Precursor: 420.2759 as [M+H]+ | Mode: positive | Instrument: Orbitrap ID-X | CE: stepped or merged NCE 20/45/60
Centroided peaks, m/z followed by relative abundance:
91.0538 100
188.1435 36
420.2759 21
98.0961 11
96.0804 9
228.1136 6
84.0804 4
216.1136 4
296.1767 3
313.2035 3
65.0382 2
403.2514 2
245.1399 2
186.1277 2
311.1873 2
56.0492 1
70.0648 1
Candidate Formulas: C25H33N5O (+0.3 ppm), C21H38FNO6 (+0.7 ppm), C21H41NO5S (-4.6 ppm), C17H37F4N5S (-4.7 ppm); 19 CHNOPSFCl formulas within 5 ppm
Formula: C25H33N5O
Groups: tertiary amine, urea, benzene ring, piperidine
Smiles: CC1CN(CC2CCN(Cc3ccccc3)CC2)C(=O)N(c2cccc(C(=N)N)c2)C1
